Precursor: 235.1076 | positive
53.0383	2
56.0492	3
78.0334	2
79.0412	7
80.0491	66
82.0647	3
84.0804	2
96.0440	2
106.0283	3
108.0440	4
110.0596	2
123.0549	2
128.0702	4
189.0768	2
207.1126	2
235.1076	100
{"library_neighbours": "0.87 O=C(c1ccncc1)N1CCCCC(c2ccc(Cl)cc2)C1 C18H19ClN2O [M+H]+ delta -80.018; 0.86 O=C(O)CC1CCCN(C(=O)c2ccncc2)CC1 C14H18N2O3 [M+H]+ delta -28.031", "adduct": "[M+H]+", "neutral_mass": "234.1004", "formula": "C12H14N2O3", "fragments": "128.0702 C6H10NO2+, 80.0491 C5H6N+, 79.0412 C5H5N+", "name": "1-Isonicotinoyl-3-piperidinecarboxylic acid", "smiles": "O=C(O)C1CCCN(C(=O)c2ccncc2)C1", "instrument": "Orbitrap ID-X", "collision_energy": "stepped or merged NCE 20/45/60"}
